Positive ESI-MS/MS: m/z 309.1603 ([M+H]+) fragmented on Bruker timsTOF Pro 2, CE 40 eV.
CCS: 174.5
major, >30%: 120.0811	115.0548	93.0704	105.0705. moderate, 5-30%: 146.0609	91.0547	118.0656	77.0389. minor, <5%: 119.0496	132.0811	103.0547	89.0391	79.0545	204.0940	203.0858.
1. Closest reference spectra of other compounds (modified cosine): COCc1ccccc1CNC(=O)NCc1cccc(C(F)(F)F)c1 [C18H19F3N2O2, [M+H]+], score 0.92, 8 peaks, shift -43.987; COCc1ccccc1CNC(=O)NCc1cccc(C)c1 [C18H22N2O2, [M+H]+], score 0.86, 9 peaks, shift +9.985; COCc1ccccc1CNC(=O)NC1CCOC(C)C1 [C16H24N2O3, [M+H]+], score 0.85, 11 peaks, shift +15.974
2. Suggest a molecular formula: C19H20N2O2
3. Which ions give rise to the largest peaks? 146.0609 C9H8NO+, 120.0811 C8H10N+, 115.0548 C9H7+, 105.0705 C8H9+, 93.0704 C7H9+
4. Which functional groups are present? methoxy, urea, benzene ring, alkyne
5. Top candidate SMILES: COCc1ccccc1CNC(=O)NCC#Cc1ccccc1
